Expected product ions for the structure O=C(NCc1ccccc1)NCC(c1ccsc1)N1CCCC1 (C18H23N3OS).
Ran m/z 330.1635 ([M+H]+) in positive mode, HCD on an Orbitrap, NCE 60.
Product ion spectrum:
peak 72.080 7
peak 91.054 19
peak 93.057 19
peak 97.010 13
peak 99.026 26
peak 126.037 100
peak 138.037 2
